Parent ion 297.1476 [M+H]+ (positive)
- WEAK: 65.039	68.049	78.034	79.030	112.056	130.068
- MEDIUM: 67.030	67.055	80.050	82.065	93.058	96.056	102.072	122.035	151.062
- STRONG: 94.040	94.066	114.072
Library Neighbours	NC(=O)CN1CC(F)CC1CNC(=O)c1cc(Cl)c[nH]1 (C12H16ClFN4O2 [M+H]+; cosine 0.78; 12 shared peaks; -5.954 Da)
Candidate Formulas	C14H29ClS2 (+1.4 ppm), C12H17FN6O2 (+2.1 ppm), C15H24N2S2 (+7.5 ppm); 29 CHNOPSFCl formulas within 10 ppm
Formula	C12H17FN6O2
Precursor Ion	C12H18FN6O2+
Fragments	122.035 C5H4N3O+, 114.072 C6H9FN+, 102.072 C5H9FN+, 94.066 C6H8N+, 94.040 C4H4N3+, 82.065 C5H8N+, 80.050 C5H6N+, 67.030 C3H3N2+
Groups	amide, tertiary amine, pyrrolidine
Smiles	NC(=O)CN1CC(F)CC1CNC(=O)c1nccnc1N
Instrument	Bruker timsTOF Pro 2
Collision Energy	60 eV
Ccs	165.1
